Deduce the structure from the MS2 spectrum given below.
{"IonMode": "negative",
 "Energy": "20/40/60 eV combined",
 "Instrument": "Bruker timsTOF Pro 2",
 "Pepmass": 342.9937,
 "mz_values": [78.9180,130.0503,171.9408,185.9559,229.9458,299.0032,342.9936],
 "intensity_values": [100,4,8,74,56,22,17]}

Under [M-H]-, neutral M equals 342.9937 + 1.0073 = 344.0010 Da.
Elemental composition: C12H13BrN2O5, +0.6 ppm, RDBE 7.
Interpretation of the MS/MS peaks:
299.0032 C11H12BrN2O3-, loss of carbon dioxide (CO2)
185.9559 C6H5BrNO-, loss of C6H7NO4
171.9408 C5H3BrNO-, loss of C7H9NO4
130.0503 C5H8NO3-, loss of C7H4BrNO2
78.9180 Br-, loss of C12H12N2O5; bromide
Fragment-to-structure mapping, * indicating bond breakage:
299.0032 *C1COCCN1C(=O)Cn1cc(Br)ccc1=O
185.9559 *Cn1cc(Br)ccc1=O
171.9408 *n1cc(Br)ccc1=O
130.0503 *N1CCOCC1C(=O)O
Hence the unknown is O=C(O)C1COCCN1C(=O)Cn1cc(Br)ccc1=O, corresponding to C12H13BrN2O5.
